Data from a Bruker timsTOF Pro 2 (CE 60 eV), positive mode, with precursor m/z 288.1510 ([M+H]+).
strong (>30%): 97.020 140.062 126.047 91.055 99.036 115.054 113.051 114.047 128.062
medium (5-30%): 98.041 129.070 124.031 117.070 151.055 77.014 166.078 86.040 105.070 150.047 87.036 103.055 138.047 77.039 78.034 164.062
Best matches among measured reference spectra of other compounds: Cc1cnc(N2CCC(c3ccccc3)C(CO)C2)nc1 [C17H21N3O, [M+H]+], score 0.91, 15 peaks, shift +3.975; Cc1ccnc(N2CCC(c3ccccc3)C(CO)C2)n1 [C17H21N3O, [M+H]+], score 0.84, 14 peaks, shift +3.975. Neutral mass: 287.1434. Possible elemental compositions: C16H18FN3O (+1.2 ppm), C8H22FN5O3S (+3.4 ppm), C15H23ClFNO (-5.2 ppm), C10H20F3N3O3 (-6.8 ppm), C11H21N5O2S (+7.4 ppm); 17 CHNOPSFCl formulas within 10 ppm. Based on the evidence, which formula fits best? C16H18FN3O. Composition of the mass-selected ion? C16H19FN3O+. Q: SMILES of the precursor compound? OCC1CN(c2ncc(F)cn2)CCC1c1ccccc1.
